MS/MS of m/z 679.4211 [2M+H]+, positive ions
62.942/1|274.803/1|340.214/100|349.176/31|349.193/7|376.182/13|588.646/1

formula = C19H25N5O
instrument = Bruker timsTOF Pro 2
collision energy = 20 eV
ccs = 261.2
